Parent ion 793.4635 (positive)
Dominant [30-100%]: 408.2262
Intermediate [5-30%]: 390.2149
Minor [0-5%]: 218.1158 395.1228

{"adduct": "[2M+Na]+", "formula": "C22H31N3O3", "precursor_ion": "C44H62N6NaO6+", "fragments": "408.2262 C22H31N3NaO3+; 390.2149 C22H29N3NaO2+", "smiles": "CC(C)CC(C(=O)Nc1cccc(CN2CCCC2=O)c1)N1CCCCC1=O", "name": "4-methyl-2-(2-oxopiperidin-1-yl)-N-{3-[(2-oxopyrrolidin-1-yl)methyl]phenyl}pentanamide", "instrument": "Bruker timsTOF Pro 2", "collision_energy": "20/40/60 eV combined", "ccs": "277.3"}
